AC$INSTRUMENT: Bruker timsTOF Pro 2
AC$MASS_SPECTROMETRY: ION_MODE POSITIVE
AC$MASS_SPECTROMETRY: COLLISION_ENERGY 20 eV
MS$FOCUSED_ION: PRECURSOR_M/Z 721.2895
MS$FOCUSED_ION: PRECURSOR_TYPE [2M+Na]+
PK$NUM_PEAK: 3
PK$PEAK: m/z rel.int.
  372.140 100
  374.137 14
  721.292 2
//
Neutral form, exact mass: 349.1494. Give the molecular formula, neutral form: C14H27N3O3S2.
